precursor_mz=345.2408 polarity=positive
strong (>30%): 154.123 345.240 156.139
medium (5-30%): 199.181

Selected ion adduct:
[M+H]+
Monoisotopic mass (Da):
344.2325
Which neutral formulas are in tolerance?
C16H33N4O2P (-1.7 ppm), C18H28N6O (+3.1 ppm), C12H30F2N6O3 (-3.5 ppm), C22H32O3 (-4.7 ppm), C15H32N6OS (-6.7 ppm); 17 CHNOPSFCl formulas within 10 ppm
Neutral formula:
C18H28N6O
Note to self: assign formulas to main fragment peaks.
199.181 C11H23N2O+; 156.139 C9H18NO+; 154.123 C9H16NO+
Functional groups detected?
alcohol; tertiary amine; benzene ring; piperidine
Inferred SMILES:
CC(O)CN1CCC(CN(C)Cc2nnnn2-c2ccccc2)CC1
Name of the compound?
1-[4-({methyl[(1-phenyl-1H-1,2,3,4-tetrazol-5-yl)methyl]amino}methyl)piperidin-1-yl]propan-2-ol
Which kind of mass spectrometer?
Bruker timsTOF Pro 2
Energy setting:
20 eV
CCS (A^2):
182.0
